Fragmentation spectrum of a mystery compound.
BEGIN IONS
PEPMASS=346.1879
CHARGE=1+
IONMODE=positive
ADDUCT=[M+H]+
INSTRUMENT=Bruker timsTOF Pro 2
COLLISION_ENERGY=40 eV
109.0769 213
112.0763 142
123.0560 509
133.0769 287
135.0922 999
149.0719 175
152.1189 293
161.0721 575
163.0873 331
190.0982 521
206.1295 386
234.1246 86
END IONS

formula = C17H23N5O3
smiles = CCN1C(=O)CC(C(=O)Nc2c(C)noc2C)C1c1cnn(C)c1C
